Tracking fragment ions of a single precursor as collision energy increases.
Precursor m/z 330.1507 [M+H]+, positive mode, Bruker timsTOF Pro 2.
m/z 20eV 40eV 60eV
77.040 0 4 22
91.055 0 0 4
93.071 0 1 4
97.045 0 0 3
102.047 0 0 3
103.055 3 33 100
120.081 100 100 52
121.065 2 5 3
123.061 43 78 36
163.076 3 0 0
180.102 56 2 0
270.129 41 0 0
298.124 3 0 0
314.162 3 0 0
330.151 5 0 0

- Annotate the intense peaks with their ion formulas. 270.129 C17H17FNO+, 180.102 C10H14NO2+, 123.061 C8H8F+, 120.081 C8H10N+
- Identify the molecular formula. C19H20FNO3
- SMILES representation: COC(=O)C(Cc1ccccc1)NC(=O)C(C)c1cccc(F)c1
